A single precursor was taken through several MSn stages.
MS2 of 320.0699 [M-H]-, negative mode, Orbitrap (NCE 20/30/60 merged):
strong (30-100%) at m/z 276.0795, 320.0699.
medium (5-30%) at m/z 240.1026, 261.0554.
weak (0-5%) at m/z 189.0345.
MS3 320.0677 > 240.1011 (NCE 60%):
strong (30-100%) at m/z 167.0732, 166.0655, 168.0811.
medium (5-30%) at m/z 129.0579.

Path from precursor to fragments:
C16H15ClNO4- -(CHClO2)-> C15H14NO2-
1. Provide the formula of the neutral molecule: C16H16ClNO4
2. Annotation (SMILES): CCOC(=O)c1cc(-c2cc(Cl)ccc2C(=O)O)n(C)c1C
